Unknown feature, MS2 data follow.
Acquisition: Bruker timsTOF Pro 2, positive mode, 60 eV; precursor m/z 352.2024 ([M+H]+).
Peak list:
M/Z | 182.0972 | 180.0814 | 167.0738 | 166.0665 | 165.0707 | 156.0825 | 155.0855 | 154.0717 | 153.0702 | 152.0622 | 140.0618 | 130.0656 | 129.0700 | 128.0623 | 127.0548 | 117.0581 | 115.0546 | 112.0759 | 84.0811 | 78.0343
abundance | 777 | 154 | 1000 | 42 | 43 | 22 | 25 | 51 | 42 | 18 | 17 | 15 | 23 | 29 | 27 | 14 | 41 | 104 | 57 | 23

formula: C21H25N3O2
smiles: CC(=O)N1CCCC(C(=O)NC(C)c2ccc(-c3cccnc3)cc2)C1
